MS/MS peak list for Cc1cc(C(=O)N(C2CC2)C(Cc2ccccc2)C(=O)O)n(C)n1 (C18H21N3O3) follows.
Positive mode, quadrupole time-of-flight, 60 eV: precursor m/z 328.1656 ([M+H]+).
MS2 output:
{"mz_array": [81.045, 123.056, 109.077, 97.077, 96.069, 123.092, 103.055, 164.083, 95.061, 91.055, 79.055, 77.039, 128.050, 105.070, 152.069, 128.062, 109.040, 109.027, 82.065], "intensity_array": [100, 78, 37, 31, 28, 24, 23, 22, 15, 15, 15, 14, 11, 10, 8, 7, 7, 7, 6]}
